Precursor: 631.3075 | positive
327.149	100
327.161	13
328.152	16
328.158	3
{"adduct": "[2M+Na]+", "neutral_mass": "304.1587", "formula": "C17H21FN2O2", "instrument": "Bruker timsTOF Pro 2", "collision_energy": "40 eV", "ccs": "249.4"}
